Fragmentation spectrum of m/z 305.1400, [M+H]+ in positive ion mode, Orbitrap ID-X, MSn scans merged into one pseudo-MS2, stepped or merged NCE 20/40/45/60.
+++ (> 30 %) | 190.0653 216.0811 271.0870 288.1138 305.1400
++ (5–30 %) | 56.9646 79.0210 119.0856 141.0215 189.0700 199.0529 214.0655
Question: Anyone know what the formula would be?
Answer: C18H16N4O
Question: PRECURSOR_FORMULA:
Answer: C18H17N4O+
Question: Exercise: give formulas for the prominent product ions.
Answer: 288.1138 C18H14N3O+; 271.0870 C18H11N2O+; 216.0811 C16H10N+; 214.0655 C16H8N+; 189.0700 C15H9+
Question: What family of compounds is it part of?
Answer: Diphenylfurans
Question: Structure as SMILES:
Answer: c1(C(=N)N)ccc(-c2ccc(-c3ccc(C(=N)N)cc3)o2)cc1
Question: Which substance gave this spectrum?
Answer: Furamidine
